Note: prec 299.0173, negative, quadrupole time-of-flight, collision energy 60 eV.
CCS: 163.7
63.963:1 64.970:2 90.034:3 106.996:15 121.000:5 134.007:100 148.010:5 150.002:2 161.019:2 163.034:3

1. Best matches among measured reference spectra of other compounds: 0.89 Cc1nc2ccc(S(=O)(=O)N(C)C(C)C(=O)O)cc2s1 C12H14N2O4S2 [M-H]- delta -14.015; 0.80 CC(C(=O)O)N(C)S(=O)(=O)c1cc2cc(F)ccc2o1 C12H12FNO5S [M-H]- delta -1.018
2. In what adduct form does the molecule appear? [M-H]-
3. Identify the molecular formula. C11H12N2O4S2
4. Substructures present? carboxylic acid; sulfonamide; benzene ring; thiazole
5. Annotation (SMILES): CC(C(=O)O)N(C)S(=O)(=O)c1ccc2ncsc2c1
